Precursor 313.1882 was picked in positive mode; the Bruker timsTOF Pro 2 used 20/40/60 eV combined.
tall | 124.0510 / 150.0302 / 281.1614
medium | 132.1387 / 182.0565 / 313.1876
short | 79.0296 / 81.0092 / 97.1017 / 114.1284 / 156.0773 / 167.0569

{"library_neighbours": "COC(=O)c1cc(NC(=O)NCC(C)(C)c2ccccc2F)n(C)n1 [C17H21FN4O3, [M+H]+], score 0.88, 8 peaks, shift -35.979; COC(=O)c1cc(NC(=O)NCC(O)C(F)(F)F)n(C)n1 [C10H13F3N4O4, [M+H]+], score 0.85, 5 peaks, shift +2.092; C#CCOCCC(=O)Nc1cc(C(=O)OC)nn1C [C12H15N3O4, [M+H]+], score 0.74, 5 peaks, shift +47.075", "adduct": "[M+H]+", "candidate_formulas": "C14H24N4O4 (+3.7 ppm), C14H25ClN6 (-6.4 ppm), C11H28N4O4S (-7.1 ppm); 23 CHNOPSFCl formulas within 10 ppm", "formula": "C14H24N4O4", "fragments": "281.1614 C13H21N4O3+, 150.0302 C6H4N3O2+, 124.0510 C5H6N3O+", "smiles": "COC(=O)c1cc(NC(=O)NC(CO)CC(C)(C)C)n(C)n1"}
